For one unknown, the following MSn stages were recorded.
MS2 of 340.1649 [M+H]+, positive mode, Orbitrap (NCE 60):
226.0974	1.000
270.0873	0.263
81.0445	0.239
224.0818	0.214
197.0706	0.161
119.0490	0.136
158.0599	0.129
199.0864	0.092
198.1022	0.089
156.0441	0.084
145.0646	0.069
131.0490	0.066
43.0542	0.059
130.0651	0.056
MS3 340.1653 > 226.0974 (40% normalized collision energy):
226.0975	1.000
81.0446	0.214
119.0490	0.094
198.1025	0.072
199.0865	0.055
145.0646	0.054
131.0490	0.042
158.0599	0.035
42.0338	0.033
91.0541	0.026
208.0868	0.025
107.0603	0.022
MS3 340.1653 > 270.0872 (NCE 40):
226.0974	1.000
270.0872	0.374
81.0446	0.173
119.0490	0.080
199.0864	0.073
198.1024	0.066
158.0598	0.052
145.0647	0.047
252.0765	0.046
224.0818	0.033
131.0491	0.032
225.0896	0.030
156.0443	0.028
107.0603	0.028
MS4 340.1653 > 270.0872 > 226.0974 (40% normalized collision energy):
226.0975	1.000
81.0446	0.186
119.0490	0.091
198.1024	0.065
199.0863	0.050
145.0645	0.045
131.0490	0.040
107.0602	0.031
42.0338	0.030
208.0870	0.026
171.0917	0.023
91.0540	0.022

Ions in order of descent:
C19H22N3O3+ -(C6H10O2)-> C13H12N3O+
C19H22N3O3+ -(C5H10)-> C14H12N3O3+ -(CO2)-> C13H12N3O+
Question: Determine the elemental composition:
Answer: C19H21N3O3
Question: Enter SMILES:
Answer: c1(-c2ccc(OCCC(C)C)cc2)cc(C)n2nc(C(=O)O)cc2n1
